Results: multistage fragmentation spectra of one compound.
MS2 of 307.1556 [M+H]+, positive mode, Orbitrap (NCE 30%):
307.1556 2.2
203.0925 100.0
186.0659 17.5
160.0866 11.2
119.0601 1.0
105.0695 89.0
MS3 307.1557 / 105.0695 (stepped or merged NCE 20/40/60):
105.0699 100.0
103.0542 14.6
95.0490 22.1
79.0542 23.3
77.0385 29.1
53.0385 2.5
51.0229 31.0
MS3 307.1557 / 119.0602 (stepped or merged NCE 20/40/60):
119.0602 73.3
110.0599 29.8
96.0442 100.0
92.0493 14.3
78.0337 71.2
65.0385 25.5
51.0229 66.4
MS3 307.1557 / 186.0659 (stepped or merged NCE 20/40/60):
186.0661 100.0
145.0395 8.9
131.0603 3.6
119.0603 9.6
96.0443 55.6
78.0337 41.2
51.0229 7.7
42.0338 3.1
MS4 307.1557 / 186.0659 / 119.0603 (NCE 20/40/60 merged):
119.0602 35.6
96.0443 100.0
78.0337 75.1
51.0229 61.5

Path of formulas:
C18H19N4O+, minus C10H10N4O gives C8H9+
C18H19N4O+, minus C8H11N gives C10H8N3O+
1. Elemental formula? C18H18N4O
2. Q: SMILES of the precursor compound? Cc1c(C(=O)NC(C)c2ccccc2)cnn1-c1ccccn1
3. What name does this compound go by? 5-methyl-N-(1-phenylethyl)-1-(2-pyridinyl)-1H-pyrazole-4-carboxamide
